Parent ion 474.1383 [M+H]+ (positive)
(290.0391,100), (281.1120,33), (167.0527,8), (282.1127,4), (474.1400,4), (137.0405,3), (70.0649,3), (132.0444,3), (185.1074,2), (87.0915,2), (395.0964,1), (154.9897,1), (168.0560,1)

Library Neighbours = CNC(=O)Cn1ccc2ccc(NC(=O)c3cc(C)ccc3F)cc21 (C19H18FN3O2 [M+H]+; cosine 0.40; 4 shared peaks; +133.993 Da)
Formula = C27H21ClFN3O2
Smiles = Cc1ccc(F)cc1C(=O)Nc1ccc(C(=O)N2Cc3cccn3Cc3ccccc32)c(Cl)c1
Name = Lixivaptan
Instrument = Orbitrap ID-X
Collision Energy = NCE 20
